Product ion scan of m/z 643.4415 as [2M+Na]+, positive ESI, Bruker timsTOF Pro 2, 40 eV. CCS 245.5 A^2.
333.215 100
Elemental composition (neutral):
C17H30N2O3
What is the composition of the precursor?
C34H60N4NaO6+
Exercise: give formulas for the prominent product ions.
333.215 C17H30N2NaO3+
Degree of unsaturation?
4
